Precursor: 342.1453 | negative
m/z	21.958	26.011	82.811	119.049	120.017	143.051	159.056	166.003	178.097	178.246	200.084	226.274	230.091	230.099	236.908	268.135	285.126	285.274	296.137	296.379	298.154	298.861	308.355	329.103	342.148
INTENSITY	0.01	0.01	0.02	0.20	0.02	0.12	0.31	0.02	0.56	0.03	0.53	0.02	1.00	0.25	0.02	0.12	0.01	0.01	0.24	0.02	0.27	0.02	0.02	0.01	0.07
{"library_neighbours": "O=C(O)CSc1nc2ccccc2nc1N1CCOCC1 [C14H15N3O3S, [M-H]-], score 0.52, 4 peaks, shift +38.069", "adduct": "[M-H]-", "formula": "C18H21N3O4", "neutral_losses": "CO2 (carbon dioxide) to 298.154; CH2O2 (formic acid (or H2O + CO)) to 296.137", "smiles": "c1cc(CNC(=O)c2ccn(C3CCCC3)n2)cc(C(=O)O)c1OC", "instrument": "Bruker timsTOF Pro 2", "collision_energy": "20 eV", "ccs": "275.4"}
